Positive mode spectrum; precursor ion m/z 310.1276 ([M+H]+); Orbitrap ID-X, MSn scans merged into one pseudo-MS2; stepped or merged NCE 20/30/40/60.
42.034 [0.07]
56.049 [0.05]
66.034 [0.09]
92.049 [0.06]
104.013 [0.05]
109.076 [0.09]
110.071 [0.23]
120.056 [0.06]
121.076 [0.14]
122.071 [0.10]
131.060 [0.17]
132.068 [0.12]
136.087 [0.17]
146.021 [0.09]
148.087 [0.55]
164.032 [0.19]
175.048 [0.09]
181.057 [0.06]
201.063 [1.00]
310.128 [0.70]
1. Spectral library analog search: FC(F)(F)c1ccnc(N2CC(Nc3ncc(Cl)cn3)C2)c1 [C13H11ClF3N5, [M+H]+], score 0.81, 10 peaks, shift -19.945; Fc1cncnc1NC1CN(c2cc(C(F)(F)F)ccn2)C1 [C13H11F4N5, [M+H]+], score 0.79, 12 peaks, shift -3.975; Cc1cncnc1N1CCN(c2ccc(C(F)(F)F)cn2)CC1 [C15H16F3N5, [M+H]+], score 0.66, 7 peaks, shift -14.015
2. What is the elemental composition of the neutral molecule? C14H14F3N5
3. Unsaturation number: 9
4. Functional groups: pyridine; pyrimidine; trifluoromethyl
5. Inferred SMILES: N(c1cc(C)ncn1)C1CN(c2cc(C(F)(F)F)ccn2)C1
